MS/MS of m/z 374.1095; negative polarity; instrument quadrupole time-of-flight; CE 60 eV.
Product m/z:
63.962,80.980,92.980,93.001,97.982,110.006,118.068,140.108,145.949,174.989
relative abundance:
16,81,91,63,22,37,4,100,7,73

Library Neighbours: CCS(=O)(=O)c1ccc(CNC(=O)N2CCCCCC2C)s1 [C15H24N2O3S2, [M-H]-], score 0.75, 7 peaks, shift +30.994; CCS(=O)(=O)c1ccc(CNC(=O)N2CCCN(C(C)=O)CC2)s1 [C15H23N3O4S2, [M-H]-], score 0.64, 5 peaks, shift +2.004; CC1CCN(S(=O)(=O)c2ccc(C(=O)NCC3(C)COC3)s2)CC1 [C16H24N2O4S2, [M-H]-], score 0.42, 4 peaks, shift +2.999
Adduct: [M+HCOO]-
Candidate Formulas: C12H21F2NO5S (+1.4 ppm), C15H23NO3S2 (-1.9 ppm), C15H18ClF2N3O (+2.0 ppm), C11H25ClN3O2PS (+5.9 ppm); 53 CHNOPSFCl formulas within 10 ppm
Formula: C15H23NO3S2
Rdbe: 5
Smiles: CCS(=O)(=O)c1ccc(CNC(=O)CC2CCCCC2)s1
Name: 2-cyclohexyl-N-{[5-(ethanesulfonyl)thiophen-2-yl]methyl}acetamide
